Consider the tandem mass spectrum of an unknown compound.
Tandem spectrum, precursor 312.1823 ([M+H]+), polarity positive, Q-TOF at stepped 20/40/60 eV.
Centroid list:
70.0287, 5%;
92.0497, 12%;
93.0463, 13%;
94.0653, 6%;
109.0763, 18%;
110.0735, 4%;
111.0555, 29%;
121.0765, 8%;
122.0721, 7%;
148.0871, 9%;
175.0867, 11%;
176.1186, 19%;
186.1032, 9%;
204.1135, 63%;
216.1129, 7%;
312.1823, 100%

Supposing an [M+H]+ ion, M works out to 312.1823 - 1.0073 = 311.1750 Da.
21 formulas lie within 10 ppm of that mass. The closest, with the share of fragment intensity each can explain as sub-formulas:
C17H21N5O +1.3 ppm, 94%
C14H22FN5O2 -2.3 ppm, 93%
C15H26N3O2P -4.0 ppm, 93%
C16H26ClN3O -4.6 ppm, 59%
C14H25N5OS -9.5 ppm, 87%
best_formula=C17H21N5O ppm_error=+1.3 rdbe=10
The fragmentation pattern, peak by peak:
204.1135 C11H14N3O+, loss of C6H8N2
176.1186 C10H14N3+, loss of C7H8N2O
109.0763 C6H9N2+, loss of C11H13N3O
93.0463 C5H5N2+, loss of C12H17N3O
92.0497 C6H6N+, loss of C11H16N4O
Substructure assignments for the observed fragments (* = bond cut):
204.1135 *C(=O)C1CCCN(c2ccnc(C)n2)C1
176.1186 *C1CCCN(c2ccnc(C)n2)C1
109.0763 *Nc1ccc(C)cn1
93.0463 *c1ccnc(C)n1
Conclusion: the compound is Cc1ccc(NC(=O)C2CCCN(c3ccnc(C)n3)C2)nc1, formula C17H21N5O.
